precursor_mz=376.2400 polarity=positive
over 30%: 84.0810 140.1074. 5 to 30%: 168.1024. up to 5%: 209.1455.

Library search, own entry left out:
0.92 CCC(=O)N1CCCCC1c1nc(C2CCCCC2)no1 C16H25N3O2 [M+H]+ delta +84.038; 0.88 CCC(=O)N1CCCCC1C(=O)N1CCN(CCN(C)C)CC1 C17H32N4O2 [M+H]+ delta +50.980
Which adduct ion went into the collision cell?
[M+H]+
How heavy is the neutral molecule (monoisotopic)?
375.2322
Which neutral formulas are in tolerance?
C23H34ClNO (-0.4 ppm), C21H30FN3O2 (+1.4 ppm), C18H31F2N3O3 (-1.7 ppm), C24H29N3O (+4.4 ppm); 31 CHNOPSFCl formulas within 10 ppm
Molecular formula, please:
C21H30FN3O2
Annotate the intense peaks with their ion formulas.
168.1024 C9H14NO2+, 140.1074 C8H14NO+, 84.0810 C5H10N+
Suggested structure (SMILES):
CCC(=O)N1CCCCC1C(=O)N1CCCN(Cc2ccc(F)cc2)CC1
Instrument:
Bruker timsTOF Pro 2
Which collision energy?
40 eV
CCS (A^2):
186.0
